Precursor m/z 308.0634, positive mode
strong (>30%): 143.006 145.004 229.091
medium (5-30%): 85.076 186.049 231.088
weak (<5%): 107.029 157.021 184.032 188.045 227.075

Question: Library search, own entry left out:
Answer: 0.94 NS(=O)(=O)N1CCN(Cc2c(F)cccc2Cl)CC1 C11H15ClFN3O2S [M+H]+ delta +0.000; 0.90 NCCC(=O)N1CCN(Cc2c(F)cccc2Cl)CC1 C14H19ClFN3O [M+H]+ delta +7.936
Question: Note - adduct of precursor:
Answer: [M+H]+
Question: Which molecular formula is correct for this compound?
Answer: C11H15ClFN3O2S
Question: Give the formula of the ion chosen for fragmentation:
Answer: C11H16ClFN3O2S+
Question: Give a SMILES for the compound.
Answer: NS(=O)(=O)N1CCN(Cc2cc(F)ccc2Cl)CC1
Question: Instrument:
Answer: Bruker timsTOF Pro 2
Question: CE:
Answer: 40 eV
Question: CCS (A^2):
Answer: 163.2
